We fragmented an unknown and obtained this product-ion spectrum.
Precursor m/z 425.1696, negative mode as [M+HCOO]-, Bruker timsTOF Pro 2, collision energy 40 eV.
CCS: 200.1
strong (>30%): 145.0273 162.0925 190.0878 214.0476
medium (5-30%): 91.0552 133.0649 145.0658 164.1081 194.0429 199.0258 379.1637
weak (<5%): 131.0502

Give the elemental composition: C20H23F3N2O2. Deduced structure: CC(NC(=O)NCC(O)CCc1ccccc1)c1ccc(C(F)(F)F)cc1.
